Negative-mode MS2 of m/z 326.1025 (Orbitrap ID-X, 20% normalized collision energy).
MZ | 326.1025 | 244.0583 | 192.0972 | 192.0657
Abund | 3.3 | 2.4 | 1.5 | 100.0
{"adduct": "[M-H]-", "candidate_formulas": "C12H18N5O4P (+0.4 ppm), C13H26ClNO2S2 (+1.3 ppm), C12H26NO3PS2 (+1.8 ppm), C18H17NO5 (-2.7 ppm), C12H22ClNO7 (+4.0 ppm); 27 CHNOPSFCl formulas within 5 ppm", "formula": "C18H17NO5", "fragments": "192.0657 C10H10NO3-", "smiles": "COc1cccc(C(=O)NCC(O)c2ccc(-c3ccco3)o2)c1"}
